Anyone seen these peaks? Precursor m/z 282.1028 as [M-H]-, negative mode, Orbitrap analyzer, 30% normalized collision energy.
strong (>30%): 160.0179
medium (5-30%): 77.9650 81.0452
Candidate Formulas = C11H17N5O2S (-0.8 ppm), C9H19FN3O4P (+1.3 ppm), C19H13N3 (-3.1 ppm), C8H18FN5O3S (-4.8 ppm); 12 CHNOPSFCl formulas within 5 ppm
Formula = C11H17N5O2S
Groups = sulfonamide; pyrazole
Smiles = Cc1c(C(C)NS(=O)(=O)c2cnn(C)c2)cnn1C
